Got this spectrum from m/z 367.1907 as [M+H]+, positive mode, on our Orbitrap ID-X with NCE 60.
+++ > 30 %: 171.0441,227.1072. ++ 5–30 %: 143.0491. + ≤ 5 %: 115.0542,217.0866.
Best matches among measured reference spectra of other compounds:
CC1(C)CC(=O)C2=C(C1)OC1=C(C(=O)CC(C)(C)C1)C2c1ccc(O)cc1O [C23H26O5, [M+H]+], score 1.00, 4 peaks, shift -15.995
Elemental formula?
C23H26O4
Can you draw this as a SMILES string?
CC1(C)CC(=O)C(C2C3=C(CC(C)(C)CC3=O)Oc3ccccc32)C(=O)C1
